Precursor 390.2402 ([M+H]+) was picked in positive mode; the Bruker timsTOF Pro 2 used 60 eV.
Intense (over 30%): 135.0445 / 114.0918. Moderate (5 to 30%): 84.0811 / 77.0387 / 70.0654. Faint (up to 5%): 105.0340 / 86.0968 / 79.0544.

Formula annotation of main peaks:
135.0445 C8H7O2+; 114.0918 C6H12NO+; 84.0811 C5H10N+; 77.0387 C6H5+; 70.0654 C4H8N+
Give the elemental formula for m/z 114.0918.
C6H12NO+
Precursor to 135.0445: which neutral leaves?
C13H25N3O2
Substructure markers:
135.0445 = methylenedioxybenzyl or methoxybenzoyl, 77.0387 = phenyl
Proposed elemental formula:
C21H31N3O4
Give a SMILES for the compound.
O=C(CN(CCN1CCOCC1)C1CCCC1)NCc1ccc2c(c1)OCO2
Molecule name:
N-[(1,3-dioxaindan-5-yl)methyl]-2-{cyclopentyl[2-(morpholin-4-yl)ethyl]amino}acetamide
